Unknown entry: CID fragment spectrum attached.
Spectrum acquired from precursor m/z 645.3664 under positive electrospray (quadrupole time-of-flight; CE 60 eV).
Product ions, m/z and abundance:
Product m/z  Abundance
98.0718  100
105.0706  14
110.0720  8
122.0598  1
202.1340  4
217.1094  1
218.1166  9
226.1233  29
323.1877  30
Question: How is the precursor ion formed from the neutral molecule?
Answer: [2M+H]+
Question: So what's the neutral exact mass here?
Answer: 322.1794
Question: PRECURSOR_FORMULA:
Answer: C38H45N8O2+
Question: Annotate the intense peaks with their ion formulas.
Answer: 323.1877 C19H23N4O+; 226.1233 C15H16NO+; 110.0720 C5H8N3+; 105.0706 C8H9+; 98.0718 C4H8N3+
Question: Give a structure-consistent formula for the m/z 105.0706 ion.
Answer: C8H9+
Question: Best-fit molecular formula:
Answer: C19H22N4O
Question: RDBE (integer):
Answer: 11
Question: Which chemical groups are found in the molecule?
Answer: aniline nitrogen; benzene ring
Question: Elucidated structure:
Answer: Cc1cccc(COc2cccc(NCc3nnc(C)n3C)c2)c1
